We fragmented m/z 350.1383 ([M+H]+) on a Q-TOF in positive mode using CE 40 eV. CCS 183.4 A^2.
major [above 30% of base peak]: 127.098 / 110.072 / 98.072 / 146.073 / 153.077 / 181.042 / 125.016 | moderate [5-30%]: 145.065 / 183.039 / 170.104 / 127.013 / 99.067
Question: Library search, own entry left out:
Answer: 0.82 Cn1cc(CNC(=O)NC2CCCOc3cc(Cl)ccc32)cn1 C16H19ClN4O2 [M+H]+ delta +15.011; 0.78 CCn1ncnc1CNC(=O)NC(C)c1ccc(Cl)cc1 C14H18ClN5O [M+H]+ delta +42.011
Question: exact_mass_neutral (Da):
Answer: 349.1306
Question: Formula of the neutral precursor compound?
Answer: C16H20ClN5O2
Question: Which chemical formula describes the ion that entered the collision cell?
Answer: C16H21ClN5O2+
Question: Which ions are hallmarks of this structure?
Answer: 125.016 = chlorobenzyl
Question: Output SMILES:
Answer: CCn1cnnc1CNC(=O)NC1CCCOc2cc(Cl)ccc21
